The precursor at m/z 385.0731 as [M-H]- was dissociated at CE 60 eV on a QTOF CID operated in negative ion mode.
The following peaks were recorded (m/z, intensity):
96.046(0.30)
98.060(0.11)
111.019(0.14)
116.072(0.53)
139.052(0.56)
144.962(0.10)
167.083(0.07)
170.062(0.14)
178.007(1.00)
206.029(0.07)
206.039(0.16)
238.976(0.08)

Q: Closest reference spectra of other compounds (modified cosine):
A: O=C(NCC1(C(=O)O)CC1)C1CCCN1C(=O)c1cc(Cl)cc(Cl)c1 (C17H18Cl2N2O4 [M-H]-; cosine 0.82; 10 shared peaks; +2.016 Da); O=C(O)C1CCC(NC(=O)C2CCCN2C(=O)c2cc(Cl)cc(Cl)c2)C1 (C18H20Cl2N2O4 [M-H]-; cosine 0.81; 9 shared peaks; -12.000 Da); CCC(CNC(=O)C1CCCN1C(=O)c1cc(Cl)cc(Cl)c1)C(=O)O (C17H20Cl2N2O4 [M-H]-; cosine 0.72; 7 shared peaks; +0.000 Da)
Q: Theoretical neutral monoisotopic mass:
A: 386.0800
Q: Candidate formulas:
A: C17H20Cl2N2O4 (+0.9 ppm), C18H14F4O5 (+6.8 ppm), C16H16F6O2S (+7.4 ppm); 191 CHNOPSFCl formulas within 10 ppm
Q: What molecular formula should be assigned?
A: C17H20Cl2N2O4
Q: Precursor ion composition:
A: C17H19Cl2N2O4-
Q: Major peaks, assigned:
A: 206.039 C11H9ClNO-; 178.007 C9H5ClNO-; 170.062 C11H8NO-; 144.962 C6H3Cl2-; 139.052 C6H7N2O2-; 116.072 C5H10NO2-; 98.060 C5H8NO-; 96.046 C5H6NO-
Q: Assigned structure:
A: CC(CCC(=O)O)NC(=O)C1CCCN1C(=O)c1cc(Cl)cc(Cl)c1
